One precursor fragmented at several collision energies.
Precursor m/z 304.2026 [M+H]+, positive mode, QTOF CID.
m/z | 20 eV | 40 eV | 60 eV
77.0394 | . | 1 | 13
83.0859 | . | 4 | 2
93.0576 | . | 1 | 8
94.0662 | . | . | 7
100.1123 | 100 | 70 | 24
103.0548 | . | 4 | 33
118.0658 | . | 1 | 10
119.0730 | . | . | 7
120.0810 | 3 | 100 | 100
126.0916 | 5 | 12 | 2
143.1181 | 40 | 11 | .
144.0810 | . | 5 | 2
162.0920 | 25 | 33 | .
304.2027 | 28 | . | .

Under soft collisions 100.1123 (C6H14N+) leads; under hard collisions 120.0810 (C8H10N+) leads.
Exercise: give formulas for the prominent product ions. 162.0920 C10H12NO+, 143.1181 C7H15N2O+, 126.0916 C7H12NO+, 120.0810 C8H10N+, 103.0548 C8H7+, 100.1123 C6H14N+, 77.0394 C6H5+. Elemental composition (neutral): C17H25N3O2. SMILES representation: c1ccc(C(C)NC(=O)N2CCCCCC2)cc1NC(C)=O.
